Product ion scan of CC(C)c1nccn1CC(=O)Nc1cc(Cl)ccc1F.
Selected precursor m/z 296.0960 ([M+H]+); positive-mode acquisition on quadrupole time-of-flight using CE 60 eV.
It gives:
msms = [
    (109.0763,100,"C6H9N2+"),
    (158.0172,74,"C7H6ClFN+"),
    (95.0608,73,"C5H7N2+"),
    (96.0686,66,"C5H8N2+"),
    (111.0000,66,"C6H4Cl+"),
    (111.0922,39,"C6H11N2+"),
    (122.0405,38,"C7H5FN+"),
    (81.0453,30),
    (102.0343,26),
    (123.0921,25,"C7H11N2+"),
    (116.9906,21),
    (75.0234,21,"C6H3+"),
    (123.0471,20,"C7H6FN+"),
    (69.0452,17,"C3H5N2+"),
    (137.0712,15,"C7H9N2O+"),
    (107.0609,15,"C6H7N2+")
]
CCS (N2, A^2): 170.6
